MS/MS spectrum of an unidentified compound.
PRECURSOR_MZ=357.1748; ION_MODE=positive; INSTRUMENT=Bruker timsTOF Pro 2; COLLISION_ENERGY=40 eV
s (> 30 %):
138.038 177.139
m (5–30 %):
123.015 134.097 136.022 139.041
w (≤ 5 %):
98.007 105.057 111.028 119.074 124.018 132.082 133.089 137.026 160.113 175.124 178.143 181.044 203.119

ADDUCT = [M+H]+
FORMULA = C19H24N4OS
SMILES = n1ccsc1C(NC(=O)N1CCN(c2cccc(C)c2)CC1)C1CC1
NAME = N-[cyclopropyl(1,3-thiazol-2-yl)methyl]-4-(3-methylphenyl)piperazine-1-carboxamide
